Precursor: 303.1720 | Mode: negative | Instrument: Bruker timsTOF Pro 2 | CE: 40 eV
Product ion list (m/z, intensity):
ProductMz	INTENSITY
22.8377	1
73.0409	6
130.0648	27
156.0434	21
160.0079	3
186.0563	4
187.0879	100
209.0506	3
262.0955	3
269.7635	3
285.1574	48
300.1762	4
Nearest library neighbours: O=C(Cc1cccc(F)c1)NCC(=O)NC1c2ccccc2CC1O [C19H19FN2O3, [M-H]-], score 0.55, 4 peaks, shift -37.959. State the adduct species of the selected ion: [M-H]-. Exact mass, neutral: 304.1787. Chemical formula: C17H24N2O3. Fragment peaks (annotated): 187.0879 C11H11N2O-, 186.0563 C11H8NO2-, 130.0648 C9H8N-, 73.0409 C2H5N2O-. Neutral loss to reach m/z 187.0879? C6H12O2. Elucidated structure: CC(C)CCC(=O)NCC(=O)NC1c2ccccc2CC1O.
